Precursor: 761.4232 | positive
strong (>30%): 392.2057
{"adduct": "[2M+Na]+", "formula": "C20H27N5O2", "fragments": "392.2057 C20H27N5NaO2+", "instrument": "Bruker timsTOF Pro 2", "collision_energy": "20 eV", "ccs": "270.4"}
